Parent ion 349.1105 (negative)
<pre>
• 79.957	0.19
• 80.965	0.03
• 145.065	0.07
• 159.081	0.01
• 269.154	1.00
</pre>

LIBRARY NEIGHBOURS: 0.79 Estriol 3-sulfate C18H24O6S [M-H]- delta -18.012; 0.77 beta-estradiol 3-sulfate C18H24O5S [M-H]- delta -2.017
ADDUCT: [M-H]-
CANDIDATE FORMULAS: C12H23N4O4PS (0.0 ppm), C16H19ClF4N2 (+1.4 ppm), C18H22O5S (-2.9 ppm), C8H18ClF3N8O2 (-4.4 ppm), C11H22N6O3S2 (-4.9 ppm); 48 CHNOPSFCl formulas within 5 ppm
FORMULA: C18H22O5S
FRAGMENTS: 269.154 C18H21O2-, 79.957 O3S-
NAME: Estrone sulfate
SMILES: c12ccc(OS(=O)(=O)O)cc1CCC1C2CCC2(C)C(=O)CCC12
MAIN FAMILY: Hominidae
INSTRUMENT: Orbitrap ID-X
COLLISION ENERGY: NCE 60
